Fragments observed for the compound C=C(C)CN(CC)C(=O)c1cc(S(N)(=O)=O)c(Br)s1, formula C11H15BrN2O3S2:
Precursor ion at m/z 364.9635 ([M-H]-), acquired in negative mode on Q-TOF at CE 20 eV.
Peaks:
strong (>30%): 206.065 [C11H12NOS-] 364.963 [C11H14BrN2O3S2-]
medium (5-30%): 78.919 [Br-] 221.074 285.037 [C11H13N2O3S2-]
Collision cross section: 174.2
